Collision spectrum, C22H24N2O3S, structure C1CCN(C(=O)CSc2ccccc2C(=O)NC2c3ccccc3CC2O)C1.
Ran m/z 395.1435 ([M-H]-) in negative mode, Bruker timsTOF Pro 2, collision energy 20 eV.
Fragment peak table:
112.077 18
146.061 100
148.077 2
149.007 14
238.069 16
246.059 23
282.060 99
395.143 33
CCS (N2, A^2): 193.6
